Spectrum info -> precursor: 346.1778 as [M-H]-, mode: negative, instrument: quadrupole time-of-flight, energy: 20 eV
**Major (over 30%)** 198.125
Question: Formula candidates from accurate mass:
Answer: C10H27ClFN7O3 (+0.8 ppm), C18H25N3O4 (+1.6 ppm), C17H30ClNO4 (-3.6 ppm), C18H28ClF2NO (+6.7 ppm); 36 CHNOPSFCl formulas within 10 ppm
Question: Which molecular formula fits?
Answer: C18H25N3O4
Question: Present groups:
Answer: carboxylic acid, amide, urea, benzene ring, piperidine
Question: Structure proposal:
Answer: CN(C)C(=O)N1CCC(C(=O)NCC(C(=O)O)c2ccccc2)CC1
